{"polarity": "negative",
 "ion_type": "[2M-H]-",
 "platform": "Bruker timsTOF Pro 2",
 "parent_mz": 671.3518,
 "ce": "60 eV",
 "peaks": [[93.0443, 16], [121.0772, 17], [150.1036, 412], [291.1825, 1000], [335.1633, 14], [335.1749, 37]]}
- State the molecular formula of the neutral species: C16H24N4O4
- SMILES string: C1CN(C(=O)N2CC(C)OC(C)C2)CCC1n1ccc(C(=O)O)n1
